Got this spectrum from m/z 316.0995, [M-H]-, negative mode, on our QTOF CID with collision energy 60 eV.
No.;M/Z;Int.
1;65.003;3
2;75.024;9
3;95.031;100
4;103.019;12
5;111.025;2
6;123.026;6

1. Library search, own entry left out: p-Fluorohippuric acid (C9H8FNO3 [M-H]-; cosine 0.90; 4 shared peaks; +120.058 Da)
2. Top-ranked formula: C17H16FNO4
3. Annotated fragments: 123.026 C7H4FO-, 103.019 C7H3O-, 95.031 C6H4F-, 75.024 C6H3-
4. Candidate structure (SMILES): COC(=O)c1cc(C)cc(NC(=O)c2cc(F)ccc2OC)c1
